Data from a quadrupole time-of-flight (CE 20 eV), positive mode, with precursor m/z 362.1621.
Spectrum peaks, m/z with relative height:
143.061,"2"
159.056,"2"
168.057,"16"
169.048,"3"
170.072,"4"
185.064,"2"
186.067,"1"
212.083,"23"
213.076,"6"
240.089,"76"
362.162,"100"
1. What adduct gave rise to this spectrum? [M+H]+
2. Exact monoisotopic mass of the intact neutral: 361.1539
3. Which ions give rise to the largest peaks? 240.089 C12H10N5O+
4. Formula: C20H19N5O2
5. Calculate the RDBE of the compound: 14
6. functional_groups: benzene ring, pyrimidine
7. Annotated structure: c1cccc(-n2nnc3c(=O)n(CCOc4c(C)cccc4C)cnc32)c1
